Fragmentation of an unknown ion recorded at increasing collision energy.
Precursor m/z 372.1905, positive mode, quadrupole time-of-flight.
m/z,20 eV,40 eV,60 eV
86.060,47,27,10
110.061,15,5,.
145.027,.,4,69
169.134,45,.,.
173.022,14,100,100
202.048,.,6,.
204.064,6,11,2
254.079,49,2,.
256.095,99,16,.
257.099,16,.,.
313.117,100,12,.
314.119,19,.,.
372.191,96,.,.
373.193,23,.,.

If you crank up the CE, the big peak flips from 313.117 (C15H16F3N2O2+) to 173.022 (C8H4F3O+).
Precursor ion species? [M+H]+. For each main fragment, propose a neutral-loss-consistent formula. 313.117 C15H16F3N2O2+, 256.095 C13H13F3NO+, 254.079 C13H11F3NO+, 204.064 C9H9F3NO+, 173.022 C8H4F3O+, 169.134 C9H17N2O+, 145.027 C7H4F3+, 86.060 C4H8NO+. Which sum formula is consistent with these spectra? C18H24F3N3O2. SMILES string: CCN(C)C(=O)N1CCC(N(C)C(=O)c2ccc(C(F)(F)F)cc2)CC1.
